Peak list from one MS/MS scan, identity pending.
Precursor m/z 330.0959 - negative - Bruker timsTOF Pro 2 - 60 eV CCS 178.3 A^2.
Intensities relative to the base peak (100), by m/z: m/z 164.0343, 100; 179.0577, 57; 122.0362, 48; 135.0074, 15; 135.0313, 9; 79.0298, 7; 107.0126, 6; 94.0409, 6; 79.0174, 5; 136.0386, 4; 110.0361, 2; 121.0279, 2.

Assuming [M-H]-, what neutral mass results? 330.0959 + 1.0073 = 331.1032 Da.
Only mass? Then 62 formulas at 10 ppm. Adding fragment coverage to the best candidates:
C13H13N7O4 +0.8 ppm, 100%
C13H21N3O3S2 +2.2 ppm, 100%
C10H14FN7O5 -2.6 ppm, 100%
C11H18N5O5P -4.2 ppm, 100%
C12H17N3O8 +4.9 ppm, 100%
C13H13N7O4 or C12H17N3O8? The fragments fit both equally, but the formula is C13H13N7O4 (+0.8 ppm, RDBE 11).
The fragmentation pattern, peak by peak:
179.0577 C7H7N4O2-, loss of C6H5N3O2
135.0313 C5H3N4O-, loss of C8H9N3O3
122.0362 C5H4N3O-, loss of C8H8N4O3
94.0409 C4H4N3-, loss of C9H8N4O4
79.0298 C4H3N2-, loss of C9H9N5O4
Substructures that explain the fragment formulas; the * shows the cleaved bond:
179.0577 *n1cnc2c1c(=O)n(C)c(=O)n2C
122.0362 *C(=O)Nc1ccc(*)nn1
94.0409 *Nc1ccc(*)nn1
79.0298 *c1ccc(*)nn1
The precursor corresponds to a C13H13N7O4 species with structure Cn1c(=O)c2c(ncn2CC(=O)Nc2ccc(O)nn2)n(C)c1=O.
